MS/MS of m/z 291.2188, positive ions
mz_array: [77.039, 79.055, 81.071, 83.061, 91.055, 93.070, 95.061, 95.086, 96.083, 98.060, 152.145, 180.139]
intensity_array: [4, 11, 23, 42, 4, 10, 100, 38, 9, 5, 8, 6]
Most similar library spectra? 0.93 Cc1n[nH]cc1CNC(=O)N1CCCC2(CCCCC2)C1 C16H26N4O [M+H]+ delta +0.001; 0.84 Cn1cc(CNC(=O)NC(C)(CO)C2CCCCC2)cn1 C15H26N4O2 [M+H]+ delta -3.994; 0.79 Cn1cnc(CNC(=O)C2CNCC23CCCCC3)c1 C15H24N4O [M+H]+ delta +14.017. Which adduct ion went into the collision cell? [M+H]+. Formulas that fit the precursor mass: C13H27FN4O2 (-1.0 ppm), C16H26N4O (+3.0 ppm), C15H30O5 (+7.6 ppm); 8 CHNOPSFCl formulas within 10 ppm. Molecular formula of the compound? C16H26N4O. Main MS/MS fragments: 95.086 C7H11+, 95.061 C5H7N2+, 83.061 C4H7N2+, 81.071 C6H9+, 79.055 C6H7+. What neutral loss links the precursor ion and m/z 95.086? C9H16N4O. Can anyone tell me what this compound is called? N-[(1-methyl-1H-pyrazol-4-yl)methyl]-2-azaspiro[5.5]undecane-2-carboxamide. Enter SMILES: Cn1cc(CNC(=O)N2CCCC3(CCCCC3)C2)cn1. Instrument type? Bruker timsTOF Pro 2. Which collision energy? 60 eV.
